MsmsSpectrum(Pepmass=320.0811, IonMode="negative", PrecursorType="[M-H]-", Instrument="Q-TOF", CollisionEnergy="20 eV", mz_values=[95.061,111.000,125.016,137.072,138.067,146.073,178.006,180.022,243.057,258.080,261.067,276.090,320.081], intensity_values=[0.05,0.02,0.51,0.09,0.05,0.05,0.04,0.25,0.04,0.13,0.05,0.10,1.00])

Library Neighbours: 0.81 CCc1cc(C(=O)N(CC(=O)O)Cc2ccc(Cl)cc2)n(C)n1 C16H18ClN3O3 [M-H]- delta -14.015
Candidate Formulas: C15H16ClN3O3 (+1.1 ppm), C10H22ClFNO5P (-7.6 ppm), C11H22Cl2FNO4 (-8.1 ppm); 66 CHNOPSFCl formulas within 10 ppm
Formula: C15H16ClN3O3
Neutral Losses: CO2 (carbon dioxide) to 276.090
Groups: carboxylic acid, amide, benzene ring, pyrazole, aryl chloride
Smiles: Cc1cc(C(=O)N(CC(=O)O)Cc2ccc(Cl)cc2)nn1C
